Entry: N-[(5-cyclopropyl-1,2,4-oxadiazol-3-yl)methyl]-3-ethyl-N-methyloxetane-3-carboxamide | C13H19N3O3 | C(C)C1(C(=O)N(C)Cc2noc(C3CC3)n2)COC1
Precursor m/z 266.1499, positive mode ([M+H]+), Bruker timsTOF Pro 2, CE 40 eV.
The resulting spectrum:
[67.054,25]
[69.034,44]
[83.049,37]
[85.064,8]
[93.057,17]
[113.059,10]
[114.066,6]
[123.055,100]
Collision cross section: 159.3
